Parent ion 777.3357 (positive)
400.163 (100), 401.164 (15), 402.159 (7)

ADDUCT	[2M+Na]+
FORMULA	C17H24ClN7O
RDBE	9
INSTRUMENT	Bruker timsTOF Pro 2
COLLISION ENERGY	40 eV
CCS	273.5
